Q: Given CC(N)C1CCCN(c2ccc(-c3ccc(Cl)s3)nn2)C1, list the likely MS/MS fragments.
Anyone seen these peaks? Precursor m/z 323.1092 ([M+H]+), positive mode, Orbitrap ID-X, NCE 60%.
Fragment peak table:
44.050 5 C2H6N+
55.054 9 C4H7+
67.054 14 C5H7+
81.070 5 C6H9+
95.086 6 C7H11+
149.029 4
161.017 14 C8H5N2S+
175.033 6
176.041 5
181.983 4
182.991 4
188.028 5 C9H6N3S+
194.978 16 C8H4ClN2S+
196.994 7 C8H6ClN2S+
202.044 6 C10H8N3S+
211.009 19
212.005 9 C8H7ClN3S+
224.005 20 C9H7ClN3S+
238.020 100 C10H9ClN3S+
278.052 7 C13H13ClN3S+
